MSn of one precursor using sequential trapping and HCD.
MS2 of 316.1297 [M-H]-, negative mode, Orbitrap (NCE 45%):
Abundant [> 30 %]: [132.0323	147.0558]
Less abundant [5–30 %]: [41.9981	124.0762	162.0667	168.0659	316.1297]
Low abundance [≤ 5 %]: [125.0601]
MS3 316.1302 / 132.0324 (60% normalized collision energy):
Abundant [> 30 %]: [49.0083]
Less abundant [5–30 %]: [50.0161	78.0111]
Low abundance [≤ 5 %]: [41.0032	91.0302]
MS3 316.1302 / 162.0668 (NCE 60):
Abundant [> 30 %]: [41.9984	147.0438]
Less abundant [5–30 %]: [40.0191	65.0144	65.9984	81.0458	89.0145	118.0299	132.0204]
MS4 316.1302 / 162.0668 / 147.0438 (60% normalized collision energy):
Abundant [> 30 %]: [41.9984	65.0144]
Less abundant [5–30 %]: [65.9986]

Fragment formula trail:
C16H18N3O4-, minus C9H14NO3 gives C7H4N2O-
C16H18N3O4-, minus C8H10O3 gives C8H8N3O-, minus CH3 gives C7H5N3O-
Assigned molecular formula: C16H19N3O4. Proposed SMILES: Cn1cc(C(=O)NC2CCC(C(=O)O)CC2)c(-c2ccco2)n1. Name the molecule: 4-[3-(furan-2-yl)-1-methyl-1H-pyrazole-4-amido]cyclohexane-1-carboxylic acid.
